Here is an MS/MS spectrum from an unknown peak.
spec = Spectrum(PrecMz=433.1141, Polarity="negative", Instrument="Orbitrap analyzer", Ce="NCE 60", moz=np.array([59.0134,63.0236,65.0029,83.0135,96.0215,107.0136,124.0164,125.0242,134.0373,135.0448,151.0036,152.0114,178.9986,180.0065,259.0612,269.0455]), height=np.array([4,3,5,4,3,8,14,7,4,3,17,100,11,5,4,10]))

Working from [M-H]-: M = 433.1141 + 1.0073 = 434.1214 Da.
Only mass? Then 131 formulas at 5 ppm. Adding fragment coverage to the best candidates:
C17H18F4N4O5 +0.1 ppm, 98%
C21H22O10 +0.2 ppm, 98%
C16H19N8O5P -0.5 ppm, 98%
C15H15FN10O5 +0.7 ppm, 98%
C14H22N6O8S -1.4 ppm, 98%
Candidate C21H22O10 preferred (+0.2 ppm, RDBE 11); candidates such as C17H18F4N4O5 achieve the same coverage only with more heteroatom kinds.
Interpretation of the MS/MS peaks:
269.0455 C15H9O5-, loss of C6H12O5
180.0065 C8H4O5-, loss of C13H17O5
178.9986 C8H3O5-, loss of C13H18O5
152.0114 C7H4O4-, loss of C14H17O6
151.0036 C7H3O4-, loss of C14H18O6
125.0242 C6H5O3-, loss of C15H16O7
124.0164 C6H4O3-, loss of C15H17O7
107.0136 C6H3O2-, loss of C15H18O8
65.0029 C4HO-, loss of C17H20O9
Pieces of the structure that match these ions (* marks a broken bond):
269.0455 *C1C(=O)c2c(O)cc(O)cc2OC1c1ccc(O)cc1
152.0114 *Oc1cc(O)cc(O)c1C(*)=O
151.0036 *Oc1cc(O)cc(O)c1C(*)=O
125.0242 *Oc1cc(O)cc(O)c1*
The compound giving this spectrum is Engeletin, C21H22O10, SMILES CC1OC(OC2C(=O)c3c(O)cc(O)cc3OC2c2ccc(O)cc2)C(O)C(O)C1O.
Natural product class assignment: Shikimates and Phenylpropanoids > Flavonoids
What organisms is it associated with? Vitis vinifera, Smilax glabra, Smilax china, Engelhardia roxburghiana and others
